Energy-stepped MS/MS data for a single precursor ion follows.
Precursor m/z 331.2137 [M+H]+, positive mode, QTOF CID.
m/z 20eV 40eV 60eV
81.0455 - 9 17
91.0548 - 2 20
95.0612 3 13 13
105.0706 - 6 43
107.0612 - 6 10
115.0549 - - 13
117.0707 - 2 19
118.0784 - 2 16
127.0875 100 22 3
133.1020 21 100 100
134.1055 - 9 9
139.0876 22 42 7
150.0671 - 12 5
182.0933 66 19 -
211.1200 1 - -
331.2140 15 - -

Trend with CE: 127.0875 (C6H11N2O+) dominant early, 133.1020 (C10H13+) dominant late.
Fragments: 182.0933 C8H12N3O2+; 150.0671 C7H8N3O+; 139.0876 C7H11N2O+; 133.1020 C10H13+; 127.0875 C6H11N2O+; 118.0784 C9H10+; 117.0707 C9H9+; 115.0549 C9H7+
Formula: C18H26N4O2
Smiles: COCCn1cc(CNC(=O)NCc2c(C)cc(C)cc2C)cn1
